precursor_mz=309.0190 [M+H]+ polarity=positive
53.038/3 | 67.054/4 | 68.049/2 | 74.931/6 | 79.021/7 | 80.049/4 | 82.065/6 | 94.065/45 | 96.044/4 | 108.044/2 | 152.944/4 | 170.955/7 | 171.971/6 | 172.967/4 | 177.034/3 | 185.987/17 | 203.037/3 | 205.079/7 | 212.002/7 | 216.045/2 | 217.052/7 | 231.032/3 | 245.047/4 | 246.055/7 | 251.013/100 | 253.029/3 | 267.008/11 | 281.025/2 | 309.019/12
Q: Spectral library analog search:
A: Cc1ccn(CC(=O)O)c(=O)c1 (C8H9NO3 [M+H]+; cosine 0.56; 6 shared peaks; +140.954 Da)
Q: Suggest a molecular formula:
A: C14H10Cl2N2O2
Q: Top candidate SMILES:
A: Cc1cc(=O)oc2c1c(C)nn2-c1cc(Cl)ccc1Cl
Q: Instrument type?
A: Orbitrap ID-X
Q: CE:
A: 45% (normalized)
